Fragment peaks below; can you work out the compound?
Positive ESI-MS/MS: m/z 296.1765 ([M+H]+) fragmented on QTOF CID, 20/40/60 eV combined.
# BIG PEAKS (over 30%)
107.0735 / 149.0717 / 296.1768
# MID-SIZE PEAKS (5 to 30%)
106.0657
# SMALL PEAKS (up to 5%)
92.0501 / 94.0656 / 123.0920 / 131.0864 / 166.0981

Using [M+H]+, the arithmetic 296.1765 - 1.0073 gives 295.1692 Da for M.
Within 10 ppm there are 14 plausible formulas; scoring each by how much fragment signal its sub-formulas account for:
C15H22FN3O2 -1.3 ppm, 100%
C10H23ClFN7 +1.6 ppm, 85%
C18H21N3O +2.6 ppm, 100%
C15H25N3OS -8.8 ppm, 100%
Parsimony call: C18H21N3O (+2.6 ppm, RDBE 10) beats C15H22FN3O2, which covers the fragments equally but needs more heteroatom kinds.
The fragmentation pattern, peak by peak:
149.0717 C8H9N2O+, loss of C10H13N
131.0864 C10H11+, loss of C8H11N3O
123.0920 C7H11N2+, loss of C11H11NO
107.0735 C7H9N+, loss of C11H13N2O
106.0657 C7H8N+, loss of C11H14N2O
94.0656 C6H8N+, loss of C12H14N2O
Fragment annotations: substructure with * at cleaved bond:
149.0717 *C(=O)NCc1ccc(C)nc1
131.0864 *C1(C)Cc2ccccc2C1
123.0920 *NCc1ccc(C)nc1
107.0735 *Cc1ccc(C)nc1
Our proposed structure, Cc1ccc(CNC(=O)NC2(C)Cc3ccccc3C2)cn1, matches the formula C18H21N3O.
